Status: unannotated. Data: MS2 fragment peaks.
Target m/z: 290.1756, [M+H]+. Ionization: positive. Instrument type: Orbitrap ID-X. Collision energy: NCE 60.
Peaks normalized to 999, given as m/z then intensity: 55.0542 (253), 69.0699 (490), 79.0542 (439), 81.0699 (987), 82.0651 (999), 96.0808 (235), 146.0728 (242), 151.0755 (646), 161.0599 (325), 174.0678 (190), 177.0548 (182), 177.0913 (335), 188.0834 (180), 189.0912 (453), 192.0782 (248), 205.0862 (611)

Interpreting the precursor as [M+H]+ gives M = 290.1756 - 1.0073, i.e. 289.1683 Da.
We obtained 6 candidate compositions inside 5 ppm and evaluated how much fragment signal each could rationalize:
C17H23NO3 +1.8 ppm, 100%
C15H25F2NS +2.6 ppm, 65%
C12H24ClN5O +4.8 ppm, 58%
m/z 151.0755 unexplained by C15H25F2NS; explained by C17H23NO3 as C9H11O2+.
Most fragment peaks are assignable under C17H23NO3, so it is kept (+1.8 ppm, RDBE 7).
Taking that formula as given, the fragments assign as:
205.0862 C12H13O3+, loss of C5H11N
189.0912 C12H13O2+, loss of C5H11NO
177.0913 C11H13O2+, loss of C6H11NO
161.0599 C10H9O2+, loss of C7H15NO
151.0755 C9H11O2+, loss of C8H13NO
82.0651 C5H8N+, loss of C12H16O3
81.0699 C6H9+, loss of C11H15NO3
79.0542 C6H7+, loss of C11H17NO3
69.0699 C5H9+, loss of C12H15NO3
Structural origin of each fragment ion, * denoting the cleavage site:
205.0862 *CC1Cc2cc(OC)c(OC)cc2C1=O
151.0755 *Cc1cc(OC)c(OC)cc1*
82.0651 *C1CCNCC1
What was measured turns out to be COc1cc2c(cc1OC)C(=O)C(CC1CCNCC1)C2, i.e. C17H23NO3.
To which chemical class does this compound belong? Indanones
